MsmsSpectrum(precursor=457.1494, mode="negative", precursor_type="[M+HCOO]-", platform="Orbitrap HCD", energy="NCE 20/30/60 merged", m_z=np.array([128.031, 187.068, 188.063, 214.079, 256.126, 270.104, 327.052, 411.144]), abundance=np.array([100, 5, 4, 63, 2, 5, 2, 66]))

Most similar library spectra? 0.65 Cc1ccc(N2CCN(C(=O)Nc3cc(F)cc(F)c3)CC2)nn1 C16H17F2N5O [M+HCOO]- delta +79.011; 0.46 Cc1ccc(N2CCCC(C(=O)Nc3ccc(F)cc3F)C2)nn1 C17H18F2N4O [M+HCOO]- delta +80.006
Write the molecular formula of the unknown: C22H19F3N4O
Functional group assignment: amide, benzene ring, piperidine, pyrimidine, aryl fluoride
SMILES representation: O=C(Nc1cc(F)cc(F)c1)C1CCCN(c2ccnc(-c3ccc(F)cc3)n2)C1
Q: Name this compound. N-(3,5-difluorophenyl)-1-[2-(4-fluorophenyl)pyrimidin-4-yl]piperidine-3-carboxamide
